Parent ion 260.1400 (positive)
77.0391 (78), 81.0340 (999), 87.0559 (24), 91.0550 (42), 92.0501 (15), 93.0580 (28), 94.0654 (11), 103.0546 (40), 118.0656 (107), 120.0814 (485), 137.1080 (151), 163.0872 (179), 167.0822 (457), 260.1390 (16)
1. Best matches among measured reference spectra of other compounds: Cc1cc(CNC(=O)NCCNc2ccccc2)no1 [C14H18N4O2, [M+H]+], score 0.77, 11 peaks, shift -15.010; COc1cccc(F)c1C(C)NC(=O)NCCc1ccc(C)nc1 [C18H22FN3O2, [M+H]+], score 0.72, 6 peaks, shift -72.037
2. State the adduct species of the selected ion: [M+H]+
3. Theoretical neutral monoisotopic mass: 259.1321
4. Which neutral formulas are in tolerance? C6H19ClFN7O (+1.4 ppm), C14H17N3O2 (+2.5 ppm), C8H19F2N3O4 (-6.3 ppm), C9H17F4N3O (+7.5 ppm); 12 CHNOPSFCl formulas within 10 ppm
5. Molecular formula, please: C14H17N3O2
6. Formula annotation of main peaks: 167.0822 C8H11N2O2+, 120.0814 C8H10N+, 81.0340 C5H5O+
7. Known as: 3-[(furan-2-yl)methyl]-1-[2-(phenylamino)ethyl]urea
8. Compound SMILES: O=C(NCCNc1ccccc1)NCc1ccco1
9. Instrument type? Bruker timsTOF Pro 2
10. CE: 20/40/60 eV combined
11. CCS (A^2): 161.6
